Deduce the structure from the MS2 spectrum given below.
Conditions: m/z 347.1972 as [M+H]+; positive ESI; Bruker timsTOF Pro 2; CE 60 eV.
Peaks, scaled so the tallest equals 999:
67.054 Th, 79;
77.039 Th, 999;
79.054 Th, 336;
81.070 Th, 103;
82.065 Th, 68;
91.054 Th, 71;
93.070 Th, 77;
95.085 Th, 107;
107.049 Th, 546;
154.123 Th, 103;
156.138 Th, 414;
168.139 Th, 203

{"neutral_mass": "346.1893", "fragments": "168.139 C10H18NO+; 156.138 C9H18NO+; 154.123 C9H16NO+; 107.049 C7H7O+; 95.085 C7H11+; 81.070 C6H9+; 79.054 C6H7+; 77.039 C6H5+", "diagnostic_ions": "77.039 = phenyl", "formula": "C19H26N2O4", "rdbe": "8", "groups": "amide, benzene ring, pyrrolidine", "smiles": "C1(C2CCOCC2)CCN(C(=O)CNC(=O)COc2ccccc2)C1"}
